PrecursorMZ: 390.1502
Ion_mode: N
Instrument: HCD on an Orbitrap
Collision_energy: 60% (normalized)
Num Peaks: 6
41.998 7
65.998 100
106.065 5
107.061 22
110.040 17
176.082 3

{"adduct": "[M+Cl]-", "formula": "C19H22FN5O", "fragments": "176.082 C9H10N3O-; 41.998 CNO-", "smiles": "C(#N)C1C(=O)NC(N2CCN(c3ccccc3F)CC2)=NC12CCCC2"}
